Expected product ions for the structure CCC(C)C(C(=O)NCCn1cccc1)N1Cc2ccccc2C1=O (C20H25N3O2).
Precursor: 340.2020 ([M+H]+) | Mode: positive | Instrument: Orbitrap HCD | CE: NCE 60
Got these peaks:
202.123|29.1 (C13H16NO+)
160.075|4.1 (C10H10NO+)
146.060|100.0 (C9H8NO+)
134.060|85.0 (C8H8NO+)
91.054|2.6 (C7H7+)
69.069|40.2 (C5H9+)
41.038|4.0 (C3H5+)
